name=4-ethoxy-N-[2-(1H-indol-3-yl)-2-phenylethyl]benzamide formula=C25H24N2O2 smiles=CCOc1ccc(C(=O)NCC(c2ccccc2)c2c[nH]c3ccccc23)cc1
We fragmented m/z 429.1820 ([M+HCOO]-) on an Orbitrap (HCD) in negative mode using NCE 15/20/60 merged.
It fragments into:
large [30-100%]: 383.1747 [C25H23N2O2-] | medium [5-30%]: 205.0880	164.0703 [C9H10NO2-]	44.9975	41.9979 [CNO-] | small [0-5%]: 220.0751 [C15H10NO-]	206.0957 [C15H12N-]	128.0494 [C9H6N-]
